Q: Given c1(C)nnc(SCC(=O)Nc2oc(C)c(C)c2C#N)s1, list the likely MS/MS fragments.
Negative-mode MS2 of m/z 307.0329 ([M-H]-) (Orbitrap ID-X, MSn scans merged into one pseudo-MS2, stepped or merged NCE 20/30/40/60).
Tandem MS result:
57.9754:100 160.0515:71 130.9739:42 233.0496:36 152.0173:23 307.0317:17 41.0144:8 133.0407:7 118.0299:5 89.9476:3 58.9960:3 67.0301:3 114.0130:2
